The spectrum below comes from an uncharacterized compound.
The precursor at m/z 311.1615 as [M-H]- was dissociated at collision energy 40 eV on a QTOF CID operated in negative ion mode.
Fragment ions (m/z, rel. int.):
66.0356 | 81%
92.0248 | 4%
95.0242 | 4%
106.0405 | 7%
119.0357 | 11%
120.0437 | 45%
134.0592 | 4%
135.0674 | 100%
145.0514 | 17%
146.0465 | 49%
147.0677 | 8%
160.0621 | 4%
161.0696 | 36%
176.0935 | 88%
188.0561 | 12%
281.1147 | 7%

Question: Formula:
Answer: C16H20N6O
Question: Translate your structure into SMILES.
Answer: Cn1cc(-c2nn(C)cc2NC(=O)CCCn2cccc2)cn1
